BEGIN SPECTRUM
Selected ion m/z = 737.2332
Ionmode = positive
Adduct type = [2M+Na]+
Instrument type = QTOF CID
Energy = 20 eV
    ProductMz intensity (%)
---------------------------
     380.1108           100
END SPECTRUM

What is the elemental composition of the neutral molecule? C19H19NO6. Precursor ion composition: C38H38N2NaO12+. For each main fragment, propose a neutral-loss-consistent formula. 380.1108 C19H19NNaO6+.
